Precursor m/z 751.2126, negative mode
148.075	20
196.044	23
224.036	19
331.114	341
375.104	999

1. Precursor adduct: [2M-H]-
2. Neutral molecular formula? C18H20N2O5S
3. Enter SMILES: CNS(=O)(=O)c1ccc(CCC(=O)NCc2ccc(C(=O)O)cc2)cc1
4. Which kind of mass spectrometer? Bruker timsTOF Pro 2
5. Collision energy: 20/40/60 eV combined
6. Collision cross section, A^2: 248.7
